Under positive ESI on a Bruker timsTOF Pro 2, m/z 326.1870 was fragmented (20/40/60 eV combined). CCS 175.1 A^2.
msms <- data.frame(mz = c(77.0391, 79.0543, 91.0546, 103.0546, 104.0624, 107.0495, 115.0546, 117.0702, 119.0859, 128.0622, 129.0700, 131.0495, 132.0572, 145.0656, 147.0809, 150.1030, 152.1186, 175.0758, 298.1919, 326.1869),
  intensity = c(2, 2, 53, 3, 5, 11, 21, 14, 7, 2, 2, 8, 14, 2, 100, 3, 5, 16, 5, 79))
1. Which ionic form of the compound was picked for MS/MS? [M+H]+
2. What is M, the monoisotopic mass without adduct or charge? 325.1790
3. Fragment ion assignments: 175.0758 C11H11O2+, 147.0809 C10H11O+, 132.0572 C7H6N3+, 115.0546 C9H7+, 91.0546 C7H7+
4. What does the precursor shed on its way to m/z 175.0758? C8H13N3
5. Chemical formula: C19H23N3O2
6. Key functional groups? amide, methoxy, benzene ring, piperidine, pyrazole
7. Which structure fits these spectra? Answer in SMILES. COc1cccc(C2(C(=O)N3CCCC(c4ccn[nH]4)C3)CC2)c1
8. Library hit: 1-[1-(3-methoxyphenyl)cyclopropanecarbonyl]-3-(1H-pyrazol-5-yl)piperidine
